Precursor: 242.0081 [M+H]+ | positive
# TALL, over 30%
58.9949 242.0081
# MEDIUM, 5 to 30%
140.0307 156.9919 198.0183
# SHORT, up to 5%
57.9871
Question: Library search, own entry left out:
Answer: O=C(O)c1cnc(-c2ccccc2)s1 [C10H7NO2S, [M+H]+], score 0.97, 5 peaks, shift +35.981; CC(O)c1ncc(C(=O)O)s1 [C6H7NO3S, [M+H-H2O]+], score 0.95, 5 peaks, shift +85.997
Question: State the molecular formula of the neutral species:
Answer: C10H5F2NO2S
Question: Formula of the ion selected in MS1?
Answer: C10H6F2NO2S+
Question: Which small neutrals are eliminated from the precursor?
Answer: CO2 (carbon dioxide) to 198.0183
Question: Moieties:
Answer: carboxylic acid, benzene ring, thiazole, aryl fluoride
Question: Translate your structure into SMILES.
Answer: O=C(O)c1cnc(-c2ccc(F)c(F)c2)s1
Question: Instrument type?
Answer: Orbitrap ID-X
Question: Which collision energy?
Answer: merged NCE 20/45/60
